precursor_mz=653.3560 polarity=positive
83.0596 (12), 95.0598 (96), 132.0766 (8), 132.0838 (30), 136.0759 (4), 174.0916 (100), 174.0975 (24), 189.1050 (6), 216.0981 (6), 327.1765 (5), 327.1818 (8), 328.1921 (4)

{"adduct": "[2M+H]+", "neutral_mass": "326.1743", "formula": "C18H22N4O2", "fragments": "174.0916 C11H12NO+; 95.0598 C5H7N2+; 83.0596 C4H7N2+", "rdbe": "10", "groups": "amide, benzene ring, imidazole", "smiles": "N1(C(C)=O)CCc2ccccc2C1CC(=O)NCc1cncn1C", "name": "2-(2-acetyl-1,2,3,4-tetrahydroisoquinolin-1-yl)-N-[(1-methyl-1H-imidazol-5-yl)methyl]acetamide", "instrument": "Bruker timsTOF Pro 2", "collision_energy": "60 eV", "ccs": "250.5"}
